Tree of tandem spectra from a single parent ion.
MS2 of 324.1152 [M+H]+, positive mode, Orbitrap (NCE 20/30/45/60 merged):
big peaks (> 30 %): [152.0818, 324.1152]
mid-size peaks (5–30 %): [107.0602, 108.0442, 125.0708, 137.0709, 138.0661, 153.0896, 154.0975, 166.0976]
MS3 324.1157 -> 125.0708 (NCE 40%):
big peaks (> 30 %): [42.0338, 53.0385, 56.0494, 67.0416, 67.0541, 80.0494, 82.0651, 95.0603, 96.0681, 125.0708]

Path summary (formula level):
C15H16F2N3O3+ -(C9H7F2NO2)-> C6H9N2O+
What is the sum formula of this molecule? C15H15F2N3O3. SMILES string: Cn1[nH]c(=O)c2c1CN(C(=O)COc1cc(F)cc(F)c1)CC2.
